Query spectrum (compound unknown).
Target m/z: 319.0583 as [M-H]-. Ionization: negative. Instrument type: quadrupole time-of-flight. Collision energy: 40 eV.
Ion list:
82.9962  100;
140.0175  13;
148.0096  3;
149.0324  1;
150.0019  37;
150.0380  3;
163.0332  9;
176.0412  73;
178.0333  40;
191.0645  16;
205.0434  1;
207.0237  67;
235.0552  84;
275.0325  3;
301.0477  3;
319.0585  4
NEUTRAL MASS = 320.0653
PRECURSOR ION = C15H15N2O2S2-
FRAGMENTS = 235.0552 C11H11N2O2S-; 176.0412 C9H8N2S-; 82.9962 C4H3S-
FORMULA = C15H16N2O2S2
RDBE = 9
GROUPS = amide; thiophene
SMILES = CNC(=O)c1c(NC(=O)c2cccs2)sc2c1CCCC2
